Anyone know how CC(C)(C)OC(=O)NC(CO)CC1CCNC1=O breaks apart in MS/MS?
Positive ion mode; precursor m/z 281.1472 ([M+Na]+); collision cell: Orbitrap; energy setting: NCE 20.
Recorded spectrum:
**> 30 %** 181.0947 [C7H14N2NaO2+]
**5–30 %** 69.0697 [C5H9+]; 225.0843 [C8H14N2NaO4+]; 281.1472 [C12H22N2NaO4+]
